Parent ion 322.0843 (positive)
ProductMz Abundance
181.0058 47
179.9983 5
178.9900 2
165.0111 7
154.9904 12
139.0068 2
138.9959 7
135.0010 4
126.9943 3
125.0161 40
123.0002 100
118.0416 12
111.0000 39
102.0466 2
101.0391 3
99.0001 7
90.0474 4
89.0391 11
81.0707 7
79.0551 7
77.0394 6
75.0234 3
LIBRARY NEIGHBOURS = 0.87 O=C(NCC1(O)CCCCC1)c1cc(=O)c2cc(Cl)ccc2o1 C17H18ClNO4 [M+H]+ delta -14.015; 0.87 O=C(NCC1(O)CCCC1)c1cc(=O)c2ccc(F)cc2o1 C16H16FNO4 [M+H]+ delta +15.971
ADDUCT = [M+H]+
NEUTRAL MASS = 321.0768
CANDIDATE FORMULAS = C11H13F2N3O6 (-0.7 ppm), C16H16ClNO4 (+0.7 ppm), C13H13FN5O2P (-6.4 ppm), C15H11N7S (-8.2 ppm), C16H17Cl2N3 (-9.1 ppm); 75 CHNOPSFCl formulas within 10 ppm
FORMULA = C16H16ClNO4
FRAGMENTS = 181.0058 C9H6ClO2+; 165.0111 C9H6ClO+; 125.0161 C7H6Cl+
DIAGNOSTIC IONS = 125.0161 = chlorobenzyl; 77.0394 = phenyl
SMILES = O=C(NCC1CCCC1O)c1cc(=O)c2cc(Cl)ccc2o1
INSTRUMENT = Bruker timsTOF Pro 2
COLLISION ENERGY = 60 eV
CCS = 176.2
